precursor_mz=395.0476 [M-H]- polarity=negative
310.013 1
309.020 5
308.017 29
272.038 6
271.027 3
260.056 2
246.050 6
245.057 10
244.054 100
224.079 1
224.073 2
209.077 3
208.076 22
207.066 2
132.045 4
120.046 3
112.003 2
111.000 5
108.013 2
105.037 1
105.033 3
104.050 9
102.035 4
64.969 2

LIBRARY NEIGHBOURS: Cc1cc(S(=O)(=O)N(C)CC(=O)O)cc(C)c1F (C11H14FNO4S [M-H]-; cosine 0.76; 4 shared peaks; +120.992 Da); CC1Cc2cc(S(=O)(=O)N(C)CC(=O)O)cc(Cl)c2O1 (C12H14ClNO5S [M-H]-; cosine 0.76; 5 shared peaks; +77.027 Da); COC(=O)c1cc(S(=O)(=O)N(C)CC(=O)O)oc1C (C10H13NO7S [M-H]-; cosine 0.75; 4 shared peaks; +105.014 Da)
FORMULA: C17H17ClN2O5S
FRAGMENTS: 308.017 C14H11ClNO3S-, 244.054 C14H11ClNO-, 208.076 C14H10NO-
SMILES: CN(C)S(=O)(=O)c1ccc(Cl)c(C(=O)NCc2ccc(C(=O)O)cc2)c1
NAME: 4-({[2-chloro-5-(dimethylsulfamoyl)phenyl]formamido}methyl)benzoic acid
INSTRUMENT: Bruker timsTOF Pro 2
COLLISION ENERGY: 40 eV
CCS: 183.3
